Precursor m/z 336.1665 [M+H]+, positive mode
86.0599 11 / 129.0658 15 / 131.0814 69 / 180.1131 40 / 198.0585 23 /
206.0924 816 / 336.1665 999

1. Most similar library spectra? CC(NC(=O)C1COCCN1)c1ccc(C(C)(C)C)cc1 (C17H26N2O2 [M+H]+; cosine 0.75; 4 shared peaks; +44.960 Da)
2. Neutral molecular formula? C15H21N5O4
3. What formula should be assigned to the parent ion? C15H22N5O4+
4. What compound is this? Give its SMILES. NC(=O)C1CN(C(=O)Nc2ccc(N3CCOCC3)nc2)CCO1
5. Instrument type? Orbitrap ID-X
6. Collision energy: 20% (normalized)
